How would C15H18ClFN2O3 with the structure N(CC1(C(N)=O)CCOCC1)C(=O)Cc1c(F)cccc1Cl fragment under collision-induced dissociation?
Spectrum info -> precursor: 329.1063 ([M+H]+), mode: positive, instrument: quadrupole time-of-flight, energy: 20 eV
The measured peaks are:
84.081, 2 "C5H10N+"
96.081, 3 "C6H10N+"
97.065, 23 "C6H9O+"
114.091, 9 "C6H12NO+"
188.028, 6 "C8H8ClFNO+"
254.075, 22 "C13H14ClFNO+"
266.075, 4 "C14H14ClFNO+"
284.085, 76 "C14H16ClFNO2+"
312.080, 100 "C15H16ClFNO3+"
CCS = 168.7
